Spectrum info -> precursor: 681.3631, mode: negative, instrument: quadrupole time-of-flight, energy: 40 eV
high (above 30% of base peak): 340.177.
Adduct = [2M-H]-
Formula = C18H23N5O2
Precursor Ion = C36H45N10O4-
Fragments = 340.177 C18H22N5O2-
